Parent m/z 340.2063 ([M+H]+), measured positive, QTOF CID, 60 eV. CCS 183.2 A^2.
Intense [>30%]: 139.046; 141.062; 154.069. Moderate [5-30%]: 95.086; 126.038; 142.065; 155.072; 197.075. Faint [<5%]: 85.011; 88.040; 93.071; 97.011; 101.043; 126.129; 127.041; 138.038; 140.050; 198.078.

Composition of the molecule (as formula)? C17H29N3O2S. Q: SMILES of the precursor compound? CCc1nc(CCNC(=O)N(C)CC2CCCCC2O)sc1C. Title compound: 3-[2-(4-ethyl-5-methyl-1,3-thiazol-2-yl)ethyl]-1-[(2-hydroxycyclohexyl)methyl]-1-methylurea.
